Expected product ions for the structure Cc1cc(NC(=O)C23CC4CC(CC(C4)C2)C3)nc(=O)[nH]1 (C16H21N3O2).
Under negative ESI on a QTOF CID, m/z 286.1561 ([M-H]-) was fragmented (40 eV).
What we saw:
286.1558 (100); 243.1503 (62); 203.1189 (51); 202.1239 (3); 178.1238 (19); 81.0458 (2)
